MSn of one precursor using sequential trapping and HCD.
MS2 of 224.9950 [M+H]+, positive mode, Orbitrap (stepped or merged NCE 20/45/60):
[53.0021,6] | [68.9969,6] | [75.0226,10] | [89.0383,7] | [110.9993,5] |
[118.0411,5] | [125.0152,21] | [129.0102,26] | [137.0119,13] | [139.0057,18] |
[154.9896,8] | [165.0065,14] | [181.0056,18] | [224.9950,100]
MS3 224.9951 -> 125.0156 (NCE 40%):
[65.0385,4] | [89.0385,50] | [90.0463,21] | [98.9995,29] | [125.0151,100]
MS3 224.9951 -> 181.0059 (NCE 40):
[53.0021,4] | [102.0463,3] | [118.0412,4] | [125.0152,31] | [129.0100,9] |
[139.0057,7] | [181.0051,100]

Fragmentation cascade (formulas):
C10H6ClO4+ -(CO2)-> C9H6ClO2+
- Which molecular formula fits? C10H5ClO4
- Predicted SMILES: C(=O)(O)c1cc(=O)c2ccc(Cl)cc2o1
- What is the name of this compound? 7-chloro-4-oxo-4H-chromene-2-carboxylic acid
